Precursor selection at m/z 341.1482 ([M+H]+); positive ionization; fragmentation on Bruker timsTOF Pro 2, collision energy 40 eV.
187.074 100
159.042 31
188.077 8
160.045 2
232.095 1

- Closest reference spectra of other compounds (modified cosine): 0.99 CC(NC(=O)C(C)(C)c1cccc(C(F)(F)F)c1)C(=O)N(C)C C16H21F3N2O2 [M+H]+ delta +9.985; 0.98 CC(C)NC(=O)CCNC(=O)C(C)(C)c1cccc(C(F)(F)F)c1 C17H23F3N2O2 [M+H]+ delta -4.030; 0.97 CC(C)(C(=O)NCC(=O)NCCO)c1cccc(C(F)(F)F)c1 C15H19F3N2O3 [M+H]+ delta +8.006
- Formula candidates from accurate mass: C13H21N6O3P (-1.0 ppm), C17H19F3N2O2 (+3.1 ppm), C12H20ClF3N6 (+5.6 ppm), C12H22F2N4O3S (+8.4 ppm), C14H28O5S2 (+9.1 ppm); 61 CHNOPSFCl formulas within 10 ppm
- Give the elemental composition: C17H19F3N2O2
- Annotated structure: C#CCNC(=O)CCNC(=O)C(C)(C)c1cccc(C(F)(F)F)c1
